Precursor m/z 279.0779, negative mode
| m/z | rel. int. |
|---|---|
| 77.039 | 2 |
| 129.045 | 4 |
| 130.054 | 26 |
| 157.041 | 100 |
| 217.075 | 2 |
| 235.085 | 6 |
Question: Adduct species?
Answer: [M-H]-
Question: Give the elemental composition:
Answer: C16H12N2O3
Question: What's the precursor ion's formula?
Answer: C16H11N2O3-
Question: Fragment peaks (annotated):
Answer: 157.041 C9H5N2O-; 130.054 C8H6N2-; 129.045 C8H5N2-
Question: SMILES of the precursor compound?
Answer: O=C(O)c1cccc(C(=O)Nc2ccc3[nH]ccc3c2)c1
Question: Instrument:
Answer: Bruker timsTOF Pro 2
Question: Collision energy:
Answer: 40 eV
Question: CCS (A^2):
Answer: 177.1
